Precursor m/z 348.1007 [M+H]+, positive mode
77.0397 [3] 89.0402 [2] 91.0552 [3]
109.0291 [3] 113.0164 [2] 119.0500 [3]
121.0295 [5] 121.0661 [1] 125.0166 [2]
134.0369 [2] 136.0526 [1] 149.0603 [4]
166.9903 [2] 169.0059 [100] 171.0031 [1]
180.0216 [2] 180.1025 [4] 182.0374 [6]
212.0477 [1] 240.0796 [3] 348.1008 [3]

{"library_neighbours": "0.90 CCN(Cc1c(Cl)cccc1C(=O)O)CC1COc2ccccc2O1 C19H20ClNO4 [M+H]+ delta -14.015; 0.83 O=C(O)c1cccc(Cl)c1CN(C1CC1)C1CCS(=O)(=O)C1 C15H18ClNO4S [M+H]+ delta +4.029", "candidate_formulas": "C9H11F6N7O (+1.4 ppm), C17H18FN3S2 (+2.3 ppm), C18H18ClNO4 (+2.8 ppm), C8H17Cl2F2N9 (-5.1 ppm); 88 CHNOPSFCl formulas within 10 ppm", "formula": "C18H18ClNO4", "rdbe": "10", "smiles": "CN(Cc1c(Cl)cccc1C(=O)O)CC1COc2ccccc2O1", "instrument": "Bruker timsTOF Pro 2", "collision_energy": "40 eV", "ccs": "166.6"}
